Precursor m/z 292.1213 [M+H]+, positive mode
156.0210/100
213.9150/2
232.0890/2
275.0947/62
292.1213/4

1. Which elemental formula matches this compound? C15H18ClN3O
2. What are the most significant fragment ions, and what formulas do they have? 275.0947 C15H16ClN2O+, 156.0210 C7H7ClNO+
3. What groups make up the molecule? amide, primary amine, benzene ring, aryl chloride
4. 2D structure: CCn1cc(Cl)cc1C(=O)NCC(N)c1ccccc1
5. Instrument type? Orbitrap ID-X
6. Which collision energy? 15% (normalized)
